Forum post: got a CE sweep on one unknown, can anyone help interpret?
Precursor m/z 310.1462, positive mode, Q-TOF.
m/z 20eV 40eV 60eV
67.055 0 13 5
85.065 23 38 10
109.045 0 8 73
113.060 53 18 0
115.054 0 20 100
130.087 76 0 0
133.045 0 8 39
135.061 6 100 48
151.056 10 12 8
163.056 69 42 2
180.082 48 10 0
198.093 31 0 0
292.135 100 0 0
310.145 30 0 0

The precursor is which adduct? [M+NH4]+
Q: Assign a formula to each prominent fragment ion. 180.082 C10H11FNO+; 163.056 C10H8FO+; 135.061 C9H8F+; 133.045 C9H6F+; 115.054 C9H7+; 109.045 C7H6F+
Which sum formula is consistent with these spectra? C14H14F2N4O
Identify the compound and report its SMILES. O=C(NCc1cc[nH]n1)N1CCc2c(F)ccc(F)c2C1
